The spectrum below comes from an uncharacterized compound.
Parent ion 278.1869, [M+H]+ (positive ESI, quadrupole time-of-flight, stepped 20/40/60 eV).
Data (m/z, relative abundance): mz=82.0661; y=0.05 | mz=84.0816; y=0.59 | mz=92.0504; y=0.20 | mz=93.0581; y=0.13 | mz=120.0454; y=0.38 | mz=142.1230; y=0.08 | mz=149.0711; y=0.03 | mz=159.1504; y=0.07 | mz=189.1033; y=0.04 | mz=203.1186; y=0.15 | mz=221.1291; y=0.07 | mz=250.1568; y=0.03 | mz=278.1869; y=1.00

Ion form [M+H]+; neutral M computed as 278.1869 - 1.0073 = 277.1796.
How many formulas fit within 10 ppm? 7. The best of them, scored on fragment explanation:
C12H24FN3O3 -2.0 ppm, 77%
C15H23N3O2 +2.2 ppm, 100%
C13H28NO3P -3.8 ppm, 55%
C10H24ClN7 +5.2 ppm, 78%
C8H20FN9O +7.7 ppm, 76%
C10H24ClN7 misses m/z 159.1504; C15H23N3O2 gets it as C8H19N2O+.
The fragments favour C15H23N3O2 (+2.2 ppm; RDBE 6).
Product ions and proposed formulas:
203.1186 C12H15N2O+, loss of C3H9NO
159.1504 C8H19N2O+, loss of C7H5NO
142.1230 C8H16NO+, loss of C7H8N2O
120.0454 C7H6NO+, loss of C8H18N2O
93.0581 C6H7N+, loss of C9H17N2O2
92.0504 C6H6N+, loss of C9H18N2O2
84.0816 C5H10N+, loss of C10H14N2O2
Which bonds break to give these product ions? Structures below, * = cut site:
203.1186 *C1CCN(C(=O)Cc2cccnc2)C1C
159.1504 *N1CCC(N(C)CCO)C1C
142.1230 *CCC(C(*)C)N(C)CCO
120.0454 *C(=O)Cc1cccnc1
Identified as CC1C(N(C)CCO)CCN1C(=O)Cc1cccnc1 (molecular formula C15H23N3O2).
